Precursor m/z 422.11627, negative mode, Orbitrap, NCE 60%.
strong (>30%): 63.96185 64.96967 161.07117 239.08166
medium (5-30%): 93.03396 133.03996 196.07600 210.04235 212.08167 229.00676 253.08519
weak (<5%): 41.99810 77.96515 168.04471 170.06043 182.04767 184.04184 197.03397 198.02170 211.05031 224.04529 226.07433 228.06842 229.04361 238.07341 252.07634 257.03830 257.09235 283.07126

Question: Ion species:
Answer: [M-H]-
Question: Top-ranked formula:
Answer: C22H21N3O4S
Question: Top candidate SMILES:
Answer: c12ccc(S(=O)(=O)NCc3cccc(C)c3)cc1C(=O)N(CC)c1ncccc1O2
